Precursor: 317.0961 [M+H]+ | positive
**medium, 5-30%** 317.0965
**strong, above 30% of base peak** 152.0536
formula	C16H16N2O3S
groups	carboxylic acid; amide; benzene ring; thiazole
smiles	O=C(O)c1ccc(C(=O)NC2(c3nccs3)CCCC2)cc1
name	4-{[1-(1,3-thiazol-2-yl)cyclopentyl]carbamoyl}benzoic acid
instrument	Bruker timsTOF Pro 2
collision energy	20 eV
ccs	174.0
